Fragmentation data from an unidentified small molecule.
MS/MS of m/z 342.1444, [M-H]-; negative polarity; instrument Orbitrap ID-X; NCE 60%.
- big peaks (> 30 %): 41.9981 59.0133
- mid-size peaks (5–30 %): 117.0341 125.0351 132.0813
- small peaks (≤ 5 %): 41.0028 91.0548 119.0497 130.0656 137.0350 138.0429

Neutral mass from [M-H]-: 342.1444 + 1.0073 = 343.1517 Da.
Mass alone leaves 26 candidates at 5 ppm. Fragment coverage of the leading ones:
C11H18FN9O3 0.0 ppm, 100%
C12H22N7O3P -1.5 ppm, 100%
C14H17N9O2 +3.4 ppm, 100%
C18H21N3O4 -4.5 ppm, 100%
Tie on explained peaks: C18H21N3O4 vs C14H17N9O2. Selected C18H21N3O4 at -4.5 ppm, RDBE 10.
Given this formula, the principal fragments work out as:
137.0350 C6H5N2O2-, loss of C12H15NO2
132.0813 C9H10N-, loss of C9H10N2O4
130.0656 C9H8N-, loss of C9H12N2O4
125.0351 C5H5N2O2-, loss of C13H15NO2
117.0341 C8H5O-, loss of C10H15N3O3
91.0548 C7H7-, loss of C11H13N3O4
41.9981 CNO-, loss of C17H20N2O3; cyanate
Note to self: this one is Cc1[nH]c(=O)[nH]c(=O)c1CCC(=O)N1CCOCC1c1ccccc1, C18H21N3O4.
